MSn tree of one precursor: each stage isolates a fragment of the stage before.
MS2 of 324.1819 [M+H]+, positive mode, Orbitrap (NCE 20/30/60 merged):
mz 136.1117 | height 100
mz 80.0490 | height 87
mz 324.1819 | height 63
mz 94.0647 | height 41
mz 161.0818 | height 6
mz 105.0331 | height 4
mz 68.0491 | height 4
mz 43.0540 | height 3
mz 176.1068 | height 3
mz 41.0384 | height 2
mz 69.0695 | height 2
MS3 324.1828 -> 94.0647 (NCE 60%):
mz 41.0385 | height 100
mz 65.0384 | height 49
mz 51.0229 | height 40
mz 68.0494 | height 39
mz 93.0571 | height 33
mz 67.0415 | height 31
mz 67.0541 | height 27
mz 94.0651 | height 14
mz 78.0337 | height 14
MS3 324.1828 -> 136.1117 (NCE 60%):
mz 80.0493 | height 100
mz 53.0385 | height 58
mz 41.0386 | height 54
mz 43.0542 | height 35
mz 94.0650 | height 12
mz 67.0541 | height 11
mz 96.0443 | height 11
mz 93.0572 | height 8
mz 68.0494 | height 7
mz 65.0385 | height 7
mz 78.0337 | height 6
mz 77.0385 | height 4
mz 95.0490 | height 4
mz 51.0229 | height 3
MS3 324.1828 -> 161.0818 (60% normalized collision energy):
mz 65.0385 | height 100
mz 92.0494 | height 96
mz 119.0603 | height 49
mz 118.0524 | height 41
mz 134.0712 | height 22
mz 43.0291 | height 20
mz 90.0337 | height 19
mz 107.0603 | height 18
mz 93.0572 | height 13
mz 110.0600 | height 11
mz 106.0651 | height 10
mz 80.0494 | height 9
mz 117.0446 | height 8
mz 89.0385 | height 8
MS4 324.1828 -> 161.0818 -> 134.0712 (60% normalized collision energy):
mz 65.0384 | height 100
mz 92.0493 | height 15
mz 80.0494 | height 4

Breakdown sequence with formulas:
C18H22N5O+ -(C12H14N4O)-> C6H8N+
C18H22N5O+ -(C9H8N4O)-> C9H14N+
C18H22N5O+ -(C10H13NO)-> C8H9N4+ -(CHN)-> C7H8N3+
- MolecularFormula: C18H21N5O
- Elucidated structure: c1n[nH]c(-c2cccc(NC(=O)C(CC(C)C)n3cccc3)c2)n1
